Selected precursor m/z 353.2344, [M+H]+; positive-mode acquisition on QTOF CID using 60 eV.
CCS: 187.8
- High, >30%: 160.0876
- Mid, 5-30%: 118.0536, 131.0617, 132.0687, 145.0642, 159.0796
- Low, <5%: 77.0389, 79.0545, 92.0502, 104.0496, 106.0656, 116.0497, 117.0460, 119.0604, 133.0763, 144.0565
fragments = 160.0876 C9H10N3+; 159.0796 C11H11O+; 145.0642 C10H9O+; 144.0565 C8H6N3+; 131.0617 C8H7N2+; 106.0656 C7H8N+
formula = C21H28N4O
groups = alcohol, tertiary amine, benzene ring, pyridine, pyrazole
smiles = CCC(C)(O)CN(Cc1ccccc1)Cc1cnc2c(c1)c(C)nn2C
name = 1-[benzyl({1,3-dimethyl-1H-pyrazolo[3,4-b]pyridin-5-yl}methyl)amino]-2-methylbutan-2-ol
